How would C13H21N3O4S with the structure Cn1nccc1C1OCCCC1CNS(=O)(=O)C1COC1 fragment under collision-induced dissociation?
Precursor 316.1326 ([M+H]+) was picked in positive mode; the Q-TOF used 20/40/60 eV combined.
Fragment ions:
83.061 (2.3) [C4H7N2+],
94.066 (2.5) [C6H8N+],
95.062 (8.4) [C5H7N2+],
97.066 (11.0) [C6H9O+],
121.077 (5.8) [C7H9N2+],
149.109 (3.1) [C9H13N2+],
150.023 (3.7) [C4H8NO3S+],
167.119 (75.1) [C9H15N2O+],
179.119 (11.5) [C10H15N2O+],
316.134 (100.0) [C13H22N3O4S+]
